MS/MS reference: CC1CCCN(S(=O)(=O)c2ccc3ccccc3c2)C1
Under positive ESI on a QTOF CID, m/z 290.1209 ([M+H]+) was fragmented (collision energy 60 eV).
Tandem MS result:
# m/z;I;ion
70.0656;3;C4H8N+
77.0388;10;C6H5+
84.0811;15;C5H10N+
98.0972;12;C6H12N+
101.0393;4;
126.0471;6;C10H6+
127.0551;100;C10H7+
